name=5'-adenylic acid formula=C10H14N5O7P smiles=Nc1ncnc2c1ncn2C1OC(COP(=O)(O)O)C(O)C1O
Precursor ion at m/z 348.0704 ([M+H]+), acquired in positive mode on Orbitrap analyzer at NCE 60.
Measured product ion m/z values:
{69.033[2] 97.028[12] 119.035[2] 136.062[100] 137.046[5]}
